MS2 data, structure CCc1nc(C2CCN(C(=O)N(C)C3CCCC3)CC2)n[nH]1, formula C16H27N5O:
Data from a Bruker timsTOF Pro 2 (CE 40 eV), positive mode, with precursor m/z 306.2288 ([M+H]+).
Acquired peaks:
    ion at 69.071, 8 [C5H9+]
    ion at 126.092, 11 [C7H12NO+]
    ion at 136.087, 9 [C7H10N3+]
    ion at 150.103, 6 [C8H12N3+]
    ion at 164.119, 100 [C9H14N3+]
    ion at 207.124, 60 [C10H15N4O+]
